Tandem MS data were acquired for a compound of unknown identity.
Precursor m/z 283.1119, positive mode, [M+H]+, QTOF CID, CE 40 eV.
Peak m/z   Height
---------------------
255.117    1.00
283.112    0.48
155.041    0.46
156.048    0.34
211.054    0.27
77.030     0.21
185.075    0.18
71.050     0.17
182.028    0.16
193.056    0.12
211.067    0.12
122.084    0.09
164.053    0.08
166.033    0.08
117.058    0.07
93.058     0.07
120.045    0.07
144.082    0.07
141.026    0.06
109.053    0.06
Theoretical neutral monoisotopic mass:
282.1038
What's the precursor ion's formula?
C13H19N2O3S+
Main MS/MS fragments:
255.117 C12H19N2O2S+; 156.048 C7H10NOS+; 155.041 C7H9NOS+
Can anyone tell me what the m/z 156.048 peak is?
C7H10NOS+
What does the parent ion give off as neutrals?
CO (carbon monoxide) to 255.117
Deduce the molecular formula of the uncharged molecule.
C13H18N2O3S
Calc. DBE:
6
Please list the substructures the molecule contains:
amide, benzene ring
Canonical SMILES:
CN=S(C)(=O)c1cccc(NC(=O)C2CCCO2)c1
What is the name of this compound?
(2R)-N-{3-[methyl(methylimino)oxo-lambda6-sulfanyl]phenyl}oxolane-2-carboxamide
